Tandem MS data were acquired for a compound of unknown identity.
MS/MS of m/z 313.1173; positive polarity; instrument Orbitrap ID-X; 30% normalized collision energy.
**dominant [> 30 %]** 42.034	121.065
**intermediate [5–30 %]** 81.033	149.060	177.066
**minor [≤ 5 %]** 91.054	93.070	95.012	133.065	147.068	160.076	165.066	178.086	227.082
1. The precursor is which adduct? [M+H]+
2. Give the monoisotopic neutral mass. 312.1110
3. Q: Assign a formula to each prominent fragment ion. 177.066 C9H9N2O2+, 121.065 C8H9O+, 42.034 C2H4N+
4. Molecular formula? C17H16N2O4
5. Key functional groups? amide; benzene ring; furan
6. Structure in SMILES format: Cc1ccccc1OCC(=O)NCc1cc(-c2ccco2)on1
